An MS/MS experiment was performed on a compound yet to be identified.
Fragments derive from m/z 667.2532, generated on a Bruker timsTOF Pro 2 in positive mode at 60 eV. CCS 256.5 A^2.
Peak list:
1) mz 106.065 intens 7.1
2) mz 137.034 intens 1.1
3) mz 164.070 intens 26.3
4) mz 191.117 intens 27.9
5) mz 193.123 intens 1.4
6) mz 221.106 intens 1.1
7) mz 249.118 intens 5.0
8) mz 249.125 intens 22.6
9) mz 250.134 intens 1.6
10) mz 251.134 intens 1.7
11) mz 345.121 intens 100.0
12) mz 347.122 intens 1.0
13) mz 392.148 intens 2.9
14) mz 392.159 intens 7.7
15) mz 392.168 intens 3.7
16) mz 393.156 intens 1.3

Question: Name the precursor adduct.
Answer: [2M+Na]+
Question: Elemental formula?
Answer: C19H18N2O3
Question: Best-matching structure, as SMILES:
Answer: C1OCCOC1CNC(=O)c1ccccc1-c1ccccc1C#N
Question: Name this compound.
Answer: 2'-cyano-N-[(1,4-dioxan-2-yl)methyl]-[1,1'-biphenyl]-2-carboxamide
